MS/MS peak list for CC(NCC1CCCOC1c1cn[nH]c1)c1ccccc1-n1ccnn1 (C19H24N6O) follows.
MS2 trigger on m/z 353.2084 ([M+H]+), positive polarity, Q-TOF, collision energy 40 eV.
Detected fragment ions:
TALL [above 30% of base peak]: 143.074 [C10H9N+], 144.081 [C10H10N+]
MEDIUM [5-30%]: 117.070 [C9H9+], 127.055 [C10H7+], 130.065 [C9H8N+], 172.088 [C10H10N3+], 176.082, 218.093
CCS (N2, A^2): 180.8
